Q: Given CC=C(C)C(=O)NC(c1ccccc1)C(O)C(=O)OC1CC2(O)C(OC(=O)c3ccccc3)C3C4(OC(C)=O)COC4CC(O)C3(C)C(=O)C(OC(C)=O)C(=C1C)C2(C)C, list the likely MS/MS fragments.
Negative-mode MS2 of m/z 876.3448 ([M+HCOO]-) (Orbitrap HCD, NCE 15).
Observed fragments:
intense [> 30 %]: 525.2110 | moderate [5–30 %]: 121.0288 | faint [≤ 5 %]: 403.1750
